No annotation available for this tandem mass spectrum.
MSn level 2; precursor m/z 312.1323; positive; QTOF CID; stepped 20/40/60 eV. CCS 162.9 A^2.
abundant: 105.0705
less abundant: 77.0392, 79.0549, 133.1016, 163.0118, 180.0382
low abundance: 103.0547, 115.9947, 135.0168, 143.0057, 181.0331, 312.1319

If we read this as [M+H]+, the neutral should be 312.1323 - 1.0073 = 311.1250 Da.
Accurate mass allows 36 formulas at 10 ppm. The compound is C15H16F3N3O (+1.5 ppm, 8 rings plus double bonds).
My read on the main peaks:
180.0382 C5H5F3N3O+, loss of C10H12
163.0118 C5H2F3N2O+, loss of C10H15N
133.1016 C10H13+, loss of C5H4F3N3O
103.0547 C8H7+, loss of C7H10F3N3O
The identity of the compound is Cc1ccccc1CC(C)NC(=O)c1nc[nH]c1C(F)(F)F, formula C15H16F3N3O.
